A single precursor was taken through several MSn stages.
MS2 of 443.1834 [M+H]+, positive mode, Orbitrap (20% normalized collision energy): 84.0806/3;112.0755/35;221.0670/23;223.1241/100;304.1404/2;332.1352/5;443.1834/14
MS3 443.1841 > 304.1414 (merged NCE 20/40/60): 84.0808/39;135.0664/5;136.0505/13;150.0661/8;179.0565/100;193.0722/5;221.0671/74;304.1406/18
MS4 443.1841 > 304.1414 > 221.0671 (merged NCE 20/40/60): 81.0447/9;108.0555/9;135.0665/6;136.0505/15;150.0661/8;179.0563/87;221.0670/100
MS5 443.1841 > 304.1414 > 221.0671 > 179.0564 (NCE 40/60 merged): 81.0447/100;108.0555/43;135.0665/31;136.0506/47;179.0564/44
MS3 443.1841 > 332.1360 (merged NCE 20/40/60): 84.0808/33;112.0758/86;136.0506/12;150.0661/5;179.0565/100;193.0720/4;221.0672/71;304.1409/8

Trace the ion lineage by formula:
C21H24FN6O4+ -(C6H6FN)-> C15H18N5O4+
Which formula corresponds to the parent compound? C21H23FN6O4
Translate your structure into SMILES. C(CC(=O)N1CCC(C(=O)Nc2cccc(F)c2)CC1)c1nc2c([nH]1)c(=O)[nH]c(=O)n2C
